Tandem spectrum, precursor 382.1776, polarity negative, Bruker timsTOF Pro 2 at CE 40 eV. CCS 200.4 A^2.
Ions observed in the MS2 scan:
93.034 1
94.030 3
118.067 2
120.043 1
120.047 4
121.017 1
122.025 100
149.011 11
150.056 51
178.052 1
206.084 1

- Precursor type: [M-H]-
- Formula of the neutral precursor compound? C21H25N3O4
- Predicted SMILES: CNC(=O)c1ccc(CN(C)C(C)C(=O)Nc2ccc3c(c2)OCCO3)cc1
